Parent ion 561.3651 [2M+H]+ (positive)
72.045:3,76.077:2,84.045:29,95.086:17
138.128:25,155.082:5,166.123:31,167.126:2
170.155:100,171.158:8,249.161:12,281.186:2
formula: C15H24N2O3
smiles: COCCN(CC1CC=CCC1)C(=O)C1CCC(=O)N1
instrument: Bruker timsTOF Pro 2
collision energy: 60 eV
ccs: 230.2
